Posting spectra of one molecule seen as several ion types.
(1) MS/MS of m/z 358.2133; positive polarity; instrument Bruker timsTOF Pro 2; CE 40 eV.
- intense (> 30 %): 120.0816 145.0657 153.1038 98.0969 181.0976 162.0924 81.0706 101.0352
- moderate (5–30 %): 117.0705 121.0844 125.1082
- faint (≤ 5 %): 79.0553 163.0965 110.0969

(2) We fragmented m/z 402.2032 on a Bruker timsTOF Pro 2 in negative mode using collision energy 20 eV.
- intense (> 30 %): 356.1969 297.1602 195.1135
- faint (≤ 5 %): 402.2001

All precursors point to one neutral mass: 357.2060 from 358.2133 as [M+H]+, 357.2050 from 402.2032 as [M+HCOO]-.
Q: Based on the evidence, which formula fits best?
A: C20H27N3O3
Q: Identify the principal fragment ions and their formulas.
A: from the [M+H]+ precursor, 181.0976 C9H13N2O2+; 153.1038 C8H13N2O+; 145.0657 C10H9O+; 120.0816 C8H10N+; 98.0969 C6H12N+
Q: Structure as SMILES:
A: CC(=O)NC(CC(=O)N1CC(=O)NC2CCCCC21)c1ccc(C)cc1
